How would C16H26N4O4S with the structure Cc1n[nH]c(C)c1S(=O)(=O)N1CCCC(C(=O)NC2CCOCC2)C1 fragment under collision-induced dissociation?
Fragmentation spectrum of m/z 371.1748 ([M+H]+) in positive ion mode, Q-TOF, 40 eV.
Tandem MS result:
82.0659 / 4 C5H8N+, 84.0816 / 33 C5H10N+, 85.0657 / 8 C5H9O+, 102.0921 / 3 C5H12NO+, 111.0921 / 4 C6H11N2+, 112.0764 / 4 C6H10NO+, 159.0228 / 100, 163.0546 / 2, 173.0384 / 4, 175.0550 / 5, 188.0497 / 12, 190.1346 / 9, 191.0493 / 6, 213.1609 / 3 C11H21N2O2+, 242.0963 / 23 C10H16N3O2S+
CCS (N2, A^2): 187.0
